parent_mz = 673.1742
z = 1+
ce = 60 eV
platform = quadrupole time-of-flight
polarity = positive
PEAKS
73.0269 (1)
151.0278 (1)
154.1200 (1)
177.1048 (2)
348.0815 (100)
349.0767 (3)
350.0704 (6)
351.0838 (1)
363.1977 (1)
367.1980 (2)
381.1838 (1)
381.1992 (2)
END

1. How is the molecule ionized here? [2M+Na]+
2. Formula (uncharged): C14H19N3O2S2
3. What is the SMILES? Cc1ccc(S(=O)(=O)N(C)Cc2nccs2)cc1N(C)C
4. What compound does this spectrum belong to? 3-(dimethylamino)-N,4-dimethyl-N-[(1,3-thiazol-2-yl)methyl]benzene-1-sulfonamide
